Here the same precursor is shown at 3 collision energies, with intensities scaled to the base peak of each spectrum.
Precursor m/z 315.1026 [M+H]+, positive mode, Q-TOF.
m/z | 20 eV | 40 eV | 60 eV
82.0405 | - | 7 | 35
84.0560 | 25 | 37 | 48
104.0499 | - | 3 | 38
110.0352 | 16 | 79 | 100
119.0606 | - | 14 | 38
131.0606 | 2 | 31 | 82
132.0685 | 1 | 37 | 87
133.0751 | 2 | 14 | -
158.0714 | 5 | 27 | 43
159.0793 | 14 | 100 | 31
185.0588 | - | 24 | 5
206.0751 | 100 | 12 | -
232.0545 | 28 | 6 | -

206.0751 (C10H12N3S+) rules the low-energy spectrum, and 110.0352 (C4H4N3O+) rules the high-energy one.
fragments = 232.0545 C11H10N3OS+, 206.0751 C10H12N3S+, 158.0714 C9H8N3+, 110.0352 C4H4N3O+, 84.0560 C3H6N3+, 82.0405 C3H4N3+
formula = C14H14N6OS
smiles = CSc1cnn(-c2ccccc2)c1NC(=O)Nc1cc[nH]n1
name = 3-[4-(methylsulfanyl)-1-phenyl-1H-pyrazol-5-yl]-1-(1H-pyrazol-3-yl)urea
